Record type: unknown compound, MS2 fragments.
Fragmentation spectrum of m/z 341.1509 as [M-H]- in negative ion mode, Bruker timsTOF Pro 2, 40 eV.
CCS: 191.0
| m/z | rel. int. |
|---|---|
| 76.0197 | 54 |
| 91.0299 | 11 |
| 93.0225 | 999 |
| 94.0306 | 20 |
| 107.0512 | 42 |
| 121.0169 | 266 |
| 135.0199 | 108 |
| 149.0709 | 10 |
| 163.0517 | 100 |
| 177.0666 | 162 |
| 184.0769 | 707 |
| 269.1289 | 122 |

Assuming [M-H]-, subtracting the adduct gives 341.1509 + 1.0073 = 342.1582 Da for the neutral.
Tolerance 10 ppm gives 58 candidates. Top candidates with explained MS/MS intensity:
C19H22N2O4 +0.6 ppm, 100%
C12H22N8O2S -1.4 ppm, 100%
C13H23N6O3P +3.7 ppm, 100%
C12H19FN8O3 +5.1 ppm, 100%
Candidate C19H22N2O4 preferred (+0.6 ppm, RDBE 10); candidates such as C12H22N8O2S achieve the same coverage only with more heteroatom kinds.
Peak-by-peak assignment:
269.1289 C16H17N2O2-, loss of C3H4O2
184.0769 C12H10NO-, loss of C7H11NO3
177.0666 C9H9N2O2-, loss of C10H12O2
163.0517 C8H7N2O2-, loss of C11H14O2
121.0169 C6H3NO2-, loss of C13H18NO2
93.0225 C5H3NO-, loss of C14H18NO3
76.0197 C5H2N-, loss of C14H19NO4
Confirmed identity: 3-{1-[6-(benzyloxy)pyridin-3-yl]-N-(propan-2-yl)formamido}propanoic acid, C19H22N2O4, CC(C)N(CCC(=O)O)C(=O)c1ccc(OCc2ccccc2)nc1
